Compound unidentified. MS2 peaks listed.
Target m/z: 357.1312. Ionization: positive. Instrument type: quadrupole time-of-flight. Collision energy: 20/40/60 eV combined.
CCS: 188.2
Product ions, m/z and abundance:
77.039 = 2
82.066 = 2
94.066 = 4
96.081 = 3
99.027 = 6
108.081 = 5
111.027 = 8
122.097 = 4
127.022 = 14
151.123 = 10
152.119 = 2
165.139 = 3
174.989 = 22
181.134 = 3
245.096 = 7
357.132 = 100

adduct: [M+H]+
neutral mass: 356.1228
precursor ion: C16H25N2O3S2+
fragments: 174.989 C6H7O2S2+; 151.123 C9H15N2+; 111.027 C6H7S+
formula: C16H24N2O3S2
smiles: Cc1cc(C)c(S(=O)(=O)N2CC3(CCNCC3)C3COCC32)s1
